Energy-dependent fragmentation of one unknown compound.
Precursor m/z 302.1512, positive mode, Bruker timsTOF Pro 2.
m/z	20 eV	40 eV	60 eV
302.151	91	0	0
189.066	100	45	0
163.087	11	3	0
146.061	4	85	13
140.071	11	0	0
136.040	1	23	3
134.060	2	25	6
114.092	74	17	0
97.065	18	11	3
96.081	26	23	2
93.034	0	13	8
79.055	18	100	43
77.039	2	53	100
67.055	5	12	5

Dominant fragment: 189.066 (C10H9N2O2+) at low energy, 77.039 (C6H5+) at high energy.
Which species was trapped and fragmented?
[M+H]+
Fragment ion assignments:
189.066 C10H9N2O2+, 163.087 C9H11N2O+, 146.061 C9H8NO+, 140.071 C7H10NO2+, 136.040 C7H6NO2+, 134.060 C8H8NO+, 114.092 C6H12NO+, 97.065 C6H9O+
Provide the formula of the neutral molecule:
C16H19N3O3
Proposed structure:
O=C(NCCc1noc2ccccc12)N1CC2C(CO)C2C1
